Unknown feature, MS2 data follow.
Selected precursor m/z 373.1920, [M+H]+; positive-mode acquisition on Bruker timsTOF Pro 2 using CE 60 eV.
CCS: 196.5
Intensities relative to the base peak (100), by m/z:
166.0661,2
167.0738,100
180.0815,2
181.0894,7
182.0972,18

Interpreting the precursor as [M+H]+ gives M = 373.1920 - 1.0073, i.e. 372.1847 Da.
Of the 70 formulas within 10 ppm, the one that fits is C24H24N2O2 (+2.5 ppm, RDBE 14).
Fragment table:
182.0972 C13H12N+, loss of C11H13NO2
181.0894 C13H11N+, loss of C11H14NO2
167.0738 C12H9N+, loss of C12H16NO2
Substructure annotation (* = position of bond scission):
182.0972 *C(c1ccc(C)cc1)c1ccccn1
181.0894 *C(c1ccc(C)cc1)c1ccccn1
167.0738 *c1ccc(C(*)c2ccccn2)cc1
Record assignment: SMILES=Cc1ccc(C(NC(=O)COc2ccc3c(c2)CCC3)c2ccccn2)cc1; formula=C24H24N2O2
